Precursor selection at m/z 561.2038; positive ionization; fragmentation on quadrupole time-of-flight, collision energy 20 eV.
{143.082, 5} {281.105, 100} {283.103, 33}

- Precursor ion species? [2M+H]+
- what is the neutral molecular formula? C14H17ClN2O2
- Major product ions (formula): 281.105 C14H18ClN2O2+, 143.082 C6H11N2O2+
- Structural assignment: CC(NC(=O)C1CCCC(=O)N1)c1ccccc1Cl
